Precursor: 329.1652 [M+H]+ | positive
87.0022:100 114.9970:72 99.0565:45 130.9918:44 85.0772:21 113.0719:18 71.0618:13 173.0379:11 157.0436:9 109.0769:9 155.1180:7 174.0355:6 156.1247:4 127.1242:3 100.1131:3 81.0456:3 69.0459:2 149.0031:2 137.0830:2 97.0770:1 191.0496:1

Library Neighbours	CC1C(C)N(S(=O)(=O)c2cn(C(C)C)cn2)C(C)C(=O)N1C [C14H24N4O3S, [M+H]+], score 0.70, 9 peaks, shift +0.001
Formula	C14H24N4O3S
Fragments	114.9970 C3H3N2OS+; 99.0565 C4H7N2O+; 87.0022 C2H3N2S+
Smiles	CC(C)CN1CCN(S(=O)(=O)c2cn(C(C)C)cn2)CC1=O
Instrument	Bruker timsTOF Pro 2
Collision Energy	60 eV
Ccs	174.0
